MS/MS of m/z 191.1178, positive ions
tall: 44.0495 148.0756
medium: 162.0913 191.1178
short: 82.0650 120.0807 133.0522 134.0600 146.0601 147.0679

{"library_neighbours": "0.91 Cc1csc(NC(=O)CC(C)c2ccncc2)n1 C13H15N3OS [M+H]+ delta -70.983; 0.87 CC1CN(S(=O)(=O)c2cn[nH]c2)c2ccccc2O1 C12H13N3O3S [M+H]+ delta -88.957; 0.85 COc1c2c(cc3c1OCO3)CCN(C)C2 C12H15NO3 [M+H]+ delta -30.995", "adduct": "[M+H]+", "candidate_formulas": "C11H14N2O (-0.5 ppm)", "formula": "C11H14N2O", "fragments": "162.0913 C10H12NO+, 148.0756 C9H10NO+, 133.0522 C8H7NO+, 82.0650 C5H8N+, 44.0495 C2H6N+", "rdbe": "6", "class": "Alkaloids and derivatives > Lupin alkaloids > Cytisine and derivatives", "smiles": "O=c1cccc2n1CC1CNCC2C1", "name": "Cytisine", "instrument": "Orbitrap ID-X", "collision_energy": "45% (normalized)"}
